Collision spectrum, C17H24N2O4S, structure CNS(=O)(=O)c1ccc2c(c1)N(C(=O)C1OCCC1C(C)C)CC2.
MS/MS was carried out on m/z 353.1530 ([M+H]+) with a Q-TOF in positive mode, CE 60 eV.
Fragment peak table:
83.0855=1000 <C6H11+> | 91.0541=285 <C7H7+> | 95.0856=566 <C7H11+> | 116.0499=347 <C8H6N+> | 117.0573=477 <C8H7N+> | 118.0650=789 <C8H8N+> | 145.0522=249 <C9H7NO+> | 157.0763=301
